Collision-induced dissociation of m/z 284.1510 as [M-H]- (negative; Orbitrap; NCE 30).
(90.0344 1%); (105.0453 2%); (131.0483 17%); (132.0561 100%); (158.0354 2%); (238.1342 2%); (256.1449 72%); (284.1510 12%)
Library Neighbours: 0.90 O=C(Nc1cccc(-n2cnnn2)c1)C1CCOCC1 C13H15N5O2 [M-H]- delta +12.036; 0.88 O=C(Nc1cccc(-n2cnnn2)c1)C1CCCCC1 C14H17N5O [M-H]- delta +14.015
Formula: C15H19N5O
Smiles: O=C(CC1CCCCC1)Nc1cccc(-n2cnnn2)c1
Name: 2-CYCLOHEXYL-N-[3-(1H-1,2,3,4-TETRAAZOL-1-YL)PHENYL]ACETAMIDE
